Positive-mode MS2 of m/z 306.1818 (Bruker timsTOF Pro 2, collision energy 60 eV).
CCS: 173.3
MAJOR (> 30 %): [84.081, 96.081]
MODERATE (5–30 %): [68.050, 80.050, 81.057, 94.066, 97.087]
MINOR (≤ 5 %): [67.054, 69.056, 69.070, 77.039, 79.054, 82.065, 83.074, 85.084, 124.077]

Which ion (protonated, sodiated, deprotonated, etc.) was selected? [M+H]+. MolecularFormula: C16H23N3O3. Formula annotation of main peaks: 96.081 C6H10N+, 84.081 C5H10N+, 68.050 C4H6N+. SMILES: NC(=O)C1CCCCN1CC(=O)NCCOc1ccccc1.
